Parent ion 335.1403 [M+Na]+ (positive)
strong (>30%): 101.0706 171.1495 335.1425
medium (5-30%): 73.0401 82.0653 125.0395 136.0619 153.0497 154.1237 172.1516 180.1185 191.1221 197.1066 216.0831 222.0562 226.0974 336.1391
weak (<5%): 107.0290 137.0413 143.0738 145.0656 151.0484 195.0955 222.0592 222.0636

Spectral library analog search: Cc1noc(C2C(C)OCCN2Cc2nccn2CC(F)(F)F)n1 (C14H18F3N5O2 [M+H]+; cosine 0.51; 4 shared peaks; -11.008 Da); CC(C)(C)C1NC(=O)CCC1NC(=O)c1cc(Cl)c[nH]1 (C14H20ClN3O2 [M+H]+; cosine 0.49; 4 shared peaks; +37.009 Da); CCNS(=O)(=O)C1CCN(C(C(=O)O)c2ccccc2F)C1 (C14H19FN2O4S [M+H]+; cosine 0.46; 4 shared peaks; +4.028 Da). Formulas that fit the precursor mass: C15H24N2O3S (+1.0 ppm), C12H25FN2O4S (-2.7 ppm), C13H26FO5P (+2.9 ppm), C8H21FN8O2S (+6.0 ppm), C15H24F4S (-7.7 ppm); 36 CHNOPSFCl formulas within 10 ppm. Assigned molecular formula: C15H24N2O3S. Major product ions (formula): 222.0562 C9H13NNaO2S+; 191.1221 C8H19N2OS+; 171.1495 C9H19N2O+; 154.1237 C9H16NO+; 136.0619 C5H9N2NaO+; 101.0706 C4H9N2O+; 82.0653 C5H8N+; 73.0401 C2H5N2O+. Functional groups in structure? sulfone, urea, benzene ring. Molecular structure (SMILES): CC(C)C(C)NC(=O)NCCCS(=O)(=O)c1ccccc1. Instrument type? Bruker timsTOF Pro 2. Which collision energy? 40 eV. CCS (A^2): 183.4.
